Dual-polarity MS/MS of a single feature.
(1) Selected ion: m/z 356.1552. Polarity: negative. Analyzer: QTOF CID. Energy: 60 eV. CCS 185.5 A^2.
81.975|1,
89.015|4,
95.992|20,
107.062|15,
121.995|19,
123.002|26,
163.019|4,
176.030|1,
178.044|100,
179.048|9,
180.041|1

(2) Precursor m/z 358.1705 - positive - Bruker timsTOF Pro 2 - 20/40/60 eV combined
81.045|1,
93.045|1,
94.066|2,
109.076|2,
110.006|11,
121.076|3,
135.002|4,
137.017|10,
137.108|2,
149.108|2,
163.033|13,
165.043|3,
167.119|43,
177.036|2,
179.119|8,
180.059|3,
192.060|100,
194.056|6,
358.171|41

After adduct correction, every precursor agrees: 357.1625 from 356.1552 as [M-H]-; 357.1632 from 358.1705 as [M+H]+.
Top-ranked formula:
C18H23N5OS
Give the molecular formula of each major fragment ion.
from the [M+H]+ precursor, 192.060 C9H10N3S+; 179.119 C10H15N2O+; 167.119 C9H15N2O+; 163.033 C8H7N2S+; 137.017 C6H5N2S+
Tentative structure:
O1CCC(CNc2nc(CC)nc3sccc23)C1c1ccnn1CC
